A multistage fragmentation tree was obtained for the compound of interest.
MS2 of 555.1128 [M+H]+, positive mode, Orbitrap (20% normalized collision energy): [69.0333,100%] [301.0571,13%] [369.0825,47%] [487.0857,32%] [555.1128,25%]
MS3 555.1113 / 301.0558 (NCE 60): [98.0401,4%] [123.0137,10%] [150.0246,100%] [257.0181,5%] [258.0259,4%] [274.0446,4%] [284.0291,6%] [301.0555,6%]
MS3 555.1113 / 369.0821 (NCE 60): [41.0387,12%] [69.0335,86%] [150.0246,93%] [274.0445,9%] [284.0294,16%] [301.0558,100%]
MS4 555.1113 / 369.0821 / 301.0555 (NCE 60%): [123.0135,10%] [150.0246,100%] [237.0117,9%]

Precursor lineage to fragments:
C27H19F4N4O3S+, minus C13H9F3O2 gives C14H10FN4OS+
1. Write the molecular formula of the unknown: C27H18F4N4O3S
2. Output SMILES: N#Cc1c(Oc2ccc(F)c(NC(=O)Cc3cccc(C(F)(F)F)c3)c2)ccc2nc(NC(=O)C3CC3)sc12
